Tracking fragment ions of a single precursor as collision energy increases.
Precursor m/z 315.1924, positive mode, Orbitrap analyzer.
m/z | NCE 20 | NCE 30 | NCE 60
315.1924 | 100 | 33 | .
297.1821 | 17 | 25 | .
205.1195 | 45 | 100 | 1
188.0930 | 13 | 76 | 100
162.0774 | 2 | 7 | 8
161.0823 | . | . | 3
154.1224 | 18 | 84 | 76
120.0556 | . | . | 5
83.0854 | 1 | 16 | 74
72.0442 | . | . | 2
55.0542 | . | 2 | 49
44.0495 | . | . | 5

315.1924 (C16H23N6O+) rules the low-energy spectrum, and 188.0930 (C9H10N5+) rules the high-energy one.
{"adduct": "[M+H]+", "fragments": "297.1821 C16H21N6+; 205.1195 C9H13N6+; 188.0930 C9H10N5+; 154.1224 C9H16NO+; 83.0854 C6H11+; 55.0542 C4H7+", "formula": "C16H22N6O", "smiles": "O=C(NCCNc1ccc(-n2cccn2)nn1)C1CCCCC1"}
